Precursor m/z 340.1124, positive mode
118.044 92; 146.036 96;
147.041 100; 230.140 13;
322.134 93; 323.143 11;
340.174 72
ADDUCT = [M+H]+
NEUTRAL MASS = 339.1053
CANDIDATE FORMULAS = C15H18FN3O3S (-0.5 ppm), C16H22NO3PS (-2.0 ppm), C11H22N3O5PS (+9.9 ppm); 75 CHNOPSFCl formulas within 10 ppm
FORMULA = C15H18FN3O3S
GROUPS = sulfonamide, benzene ring, piperidine, aryl fluoride
SMILES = Cc1cc(F)cc(S(=O)(=O)N2CCCC(c3nc(C)no3)C2)c1
INSTRUMENT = Bruker timsTOF Pro 2
COLLISION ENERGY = stepped 20/40/60 eV
CCS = 190.6
